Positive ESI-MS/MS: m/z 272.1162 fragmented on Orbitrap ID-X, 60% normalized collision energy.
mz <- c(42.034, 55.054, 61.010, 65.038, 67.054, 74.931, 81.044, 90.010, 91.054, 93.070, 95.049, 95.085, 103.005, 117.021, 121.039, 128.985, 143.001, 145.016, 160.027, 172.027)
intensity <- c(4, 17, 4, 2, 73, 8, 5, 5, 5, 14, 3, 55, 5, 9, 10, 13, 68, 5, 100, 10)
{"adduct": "[M+H]+", "candidate_formulas": "C12H18ClN3O2 (+0.6 ppm), C7H15F2N5O4 (-1.1 ppm), C9H19ClFN3O3 (-3.6 ppm), C7H19Cl2N7 (+3.8 ppm), C10H22FNO2S2 (+4.9 ppm); 10 CHNOPSFCl formulas within 5 ppm", "formula": "C12H18ClN3O2", "smiles": "COc1ncc(Cl)c(NCC2(O)CCCCC2)n1"}
